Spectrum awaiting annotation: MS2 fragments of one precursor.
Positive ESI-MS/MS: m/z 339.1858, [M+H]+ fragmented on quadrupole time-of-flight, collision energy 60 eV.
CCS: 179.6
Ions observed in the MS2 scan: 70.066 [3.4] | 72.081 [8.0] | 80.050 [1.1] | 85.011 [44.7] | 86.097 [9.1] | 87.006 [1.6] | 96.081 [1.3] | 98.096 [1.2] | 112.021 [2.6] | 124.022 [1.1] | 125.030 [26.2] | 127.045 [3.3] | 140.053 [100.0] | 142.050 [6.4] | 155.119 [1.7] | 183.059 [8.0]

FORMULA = C16H26N4O2S
SMILES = C(C)CN1CCCN(C(=O)NCCc2csc(CC)n2)CC1=O
